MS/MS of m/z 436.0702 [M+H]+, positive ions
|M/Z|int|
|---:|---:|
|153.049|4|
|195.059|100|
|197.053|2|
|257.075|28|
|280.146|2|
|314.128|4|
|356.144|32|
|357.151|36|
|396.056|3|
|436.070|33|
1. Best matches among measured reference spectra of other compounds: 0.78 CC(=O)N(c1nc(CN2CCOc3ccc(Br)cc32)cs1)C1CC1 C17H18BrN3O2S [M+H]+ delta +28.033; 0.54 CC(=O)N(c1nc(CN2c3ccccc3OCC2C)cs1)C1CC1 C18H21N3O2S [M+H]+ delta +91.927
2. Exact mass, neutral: 435.0616
3. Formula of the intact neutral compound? C19H22BrN3O2S
4. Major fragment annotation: 357.151 C19H23N3O2S+, 356.144 C19H22N3O2S+, 257.075 C14H13N2OS+, 195.059 C9H11N2OS+, 153.049 C7H9N2S+
5. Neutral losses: Br (a bromine radical) to 357.151, BrH (hydrogen bromide) to 356.144
6. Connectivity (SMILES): CC(=O)N(c1nc(CN2CC(C)Oc3cc(C)c(Br)cc32)cs1)C1CC1
7. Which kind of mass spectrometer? Bruker timsTOF Pro 2
8. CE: 20 eV
9. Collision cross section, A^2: 188.8
